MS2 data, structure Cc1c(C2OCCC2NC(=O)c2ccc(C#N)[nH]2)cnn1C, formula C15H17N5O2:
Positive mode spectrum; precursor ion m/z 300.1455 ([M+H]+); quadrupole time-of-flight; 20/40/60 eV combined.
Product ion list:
300.146 9 | 204.077 21 | 182.130 100 | 165.103 4 | 164.119 10 | 152.119 5 | 147.092 3 | 119.024 9 | 109.077 9 | 97.077 19 | 91.029 4 | 86.060 16
Collision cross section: 177.8
